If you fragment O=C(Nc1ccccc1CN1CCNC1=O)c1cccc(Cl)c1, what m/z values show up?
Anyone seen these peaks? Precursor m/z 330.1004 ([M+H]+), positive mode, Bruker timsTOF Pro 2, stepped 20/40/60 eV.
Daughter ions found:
Intense (over 30%)	132.045 [C8H6NO+],244.053 [C14H11ClNO+],138.995 [C7H4ClO+],111.000 [C6H4Cl+]
Moderate (5 to 30%)	99.056 [C4H7N2O+],330.101 [C17H17ClN3O2+],312.090 [C17H15ClN3O+],104.050 [C7H6N+],77.039 [C6H5+],174.103 [C10H12N3+],106.066 [C7H8N+]
